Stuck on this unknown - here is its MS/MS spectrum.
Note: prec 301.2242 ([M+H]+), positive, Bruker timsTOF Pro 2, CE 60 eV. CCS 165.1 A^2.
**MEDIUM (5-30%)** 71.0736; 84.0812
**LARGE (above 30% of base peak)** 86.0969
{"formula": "C14H28N4O3", "smiles": "CCC(C(=O)N1CCOC(CN(C)CC(N)=O)C1)N(C)C"}
